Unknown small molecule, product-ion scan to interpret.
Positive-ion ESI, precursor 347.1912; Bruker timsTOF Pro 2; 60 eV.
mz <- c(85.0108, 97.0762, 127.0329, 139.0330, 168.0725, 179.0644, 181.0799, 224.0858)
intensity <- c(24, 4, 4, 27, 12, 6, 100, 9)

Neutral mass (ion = [M+H]+): 347.1912 - 1.0073 = 346.1839 Da.
Of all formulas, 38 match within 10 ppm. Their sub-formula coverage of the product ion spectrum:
C15H27FN4O2S +0.1 ppm, 100%
C16H31N2O2PS -1.3 ppm, 95%
C18H26N4OS +3.4 ppm, 100%
C15H30N4OS2 -6.3 ppm, 92%
C11H23FN10S +7.9 ppm, 95%
Parsimony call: C18H26N4OS (+3.4 ppm, RDBE 8) beats C15H27FN4O2S, which covers the fragments equally but needs more heteroatom kinds.
Fragment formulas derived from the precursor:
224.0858 C10H14N3OS+, loss of C8H13N
181.0799 C9H13N2S+, loss of C9H14N2O
179.0644 C9H11N2S+, loss of C9H16N2O
168.0725 C8H12N2S+, loss of C10H15N2O
139.0330 C6H7N2S+, loss of C12H20N2O
127.0329 C5H7N2S+, loss of C13H20N2O
97.0762 C5H9N2+, loss of C13H18N2OS
This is N-{2-[2-(pyrrolidin-1-yl)-1,3-thiazol-4-yl]ethyl}-2,3,3a,4,7,7a-hexahydro-1H-isoindole-2-carboxamide (C18H26N4OS): O=C(NCCc1csc(N2CCCC2)n1)N1CC2CC=CCC2C1
Stereochemical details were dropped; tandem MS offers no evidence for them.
